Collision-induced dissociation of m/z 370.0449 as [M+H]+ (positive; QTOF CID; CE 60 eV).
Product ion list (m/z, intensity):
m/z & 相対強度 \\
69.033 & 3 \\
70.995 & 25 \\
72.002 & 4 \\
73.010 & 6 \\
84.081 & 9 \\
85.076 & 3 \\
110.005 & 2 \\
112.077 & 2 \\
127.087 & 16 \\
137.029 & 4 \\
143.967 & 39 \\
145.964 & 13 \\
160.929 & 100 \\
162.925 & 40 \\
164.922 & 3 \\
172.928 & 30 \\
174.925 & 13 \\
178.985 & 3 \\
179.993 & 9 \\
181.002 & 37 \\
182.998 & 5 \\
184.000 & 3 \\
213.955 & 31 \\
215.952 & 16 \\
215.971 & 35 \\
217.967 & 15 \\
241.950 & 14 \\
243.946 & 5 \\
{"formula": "C15H16ClN3O2S2", "name": "4-[2-(5-chlorothiophen-2-yl)-4-methyl-1,3-thiazole-5-carbonyl]-3,3-dimethylpiperazin-2-one", "smiles": "Cc1nc(-c2ccc(Cl)s2)sc1C(=O)N1CCNC(=O)C1(C)C"}
